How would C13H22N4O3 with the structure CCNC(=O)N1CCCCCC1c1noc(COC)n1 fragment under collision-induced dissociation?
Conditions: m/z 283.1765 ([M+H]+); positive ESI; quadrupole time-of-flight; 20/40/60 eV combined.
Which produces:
strong (>30%): 98.0965
medium (5-30%): 212.1398 169.1338
weak (<5%): 238.1197 81.0700
Collision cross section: 163.8
